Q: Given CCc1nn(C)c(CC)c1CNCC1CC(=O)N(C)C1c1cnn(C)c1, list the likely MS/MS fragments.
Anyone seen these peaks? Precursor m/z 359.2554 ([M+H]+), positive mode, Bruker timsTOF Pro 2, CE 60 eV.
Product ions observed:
(68.0491 : 5.8) <C4H6N+>
(81.0565 : 5.3) <C5H7N+>
(82.0627 : 7.7)
(83.0581 : 7.4)
(93.0697 : 7.7)
(95.0712 : 8.2) <C6H9N+>
(96.0824 : 10.1) <C6H10N+>
(106.0524 : 4.0) <C6H6N2+>
(111.0914 : 2.8) <C6H11N2+>
(123.0936 : 16.3) <C7H11N2+>
(135.0899 : 13.6) <C8H11N2+>
(136.0980 : 12.0) <C8H12N2+>
(139.1233 : 19.1) <C8H15N2+>
(151.1232 : 100.0) <C9H15N2+>
(178.1000 : 6.2)
CCS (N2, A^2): 259.2
